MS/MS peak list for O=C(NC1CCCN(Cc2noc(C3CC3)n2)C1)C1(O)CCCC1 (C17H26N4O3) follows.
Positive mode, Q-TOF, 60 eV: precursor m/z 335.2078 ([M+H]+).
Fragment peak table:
strong (>30%): 96.082
medium (5-30%): 81.057 84.081 94.066 139.088
weak (<5%): 79.055 80.050 82.066 85.065 95.050 111.092 112.077 113.108 196.134 225.160
Collision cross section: 184.2
